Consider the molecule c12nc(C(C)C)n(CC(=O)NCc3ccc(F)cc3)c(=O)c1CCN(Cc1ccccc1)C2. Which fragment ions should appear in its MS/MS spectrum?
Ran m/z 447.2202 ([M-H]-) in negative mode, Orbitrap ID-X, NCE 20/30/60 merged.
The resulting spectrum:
peak 296.1764 100 C18H22N3O-
peak 447.2201 32 C26H28FN4O2-
peak 282.1603 13 C17H20N3O-
peak 150.0789 12
peak 322.1559 8 C19H20N3O2-
peak 91.0547 5 C7H7-
peak 296.1379 4
